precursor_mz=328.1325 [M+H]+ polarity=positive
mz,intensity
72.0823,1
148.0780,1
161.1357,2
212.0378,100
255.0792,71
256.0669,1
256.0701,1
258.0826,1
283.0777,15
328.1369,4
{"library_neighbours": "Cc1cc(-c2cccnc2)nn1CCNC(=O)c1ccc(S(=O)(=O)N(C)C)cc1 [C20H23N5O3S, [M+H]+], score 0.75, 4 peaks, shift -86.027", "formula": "C14H21N3O4S", "smiles": "S(=O)(=O)(c1ccc(C(=O)NC(C)C(=O)NCC)cc1)N(C)C", "name": "2-{[4-(dimethylsulfamoyl)phenyl]formamido}-N-ethylpropanamide", "instrument": "Bruker timsTOF Pro 2", "collision_energy": "20 eV", "ccs": "183.7"}
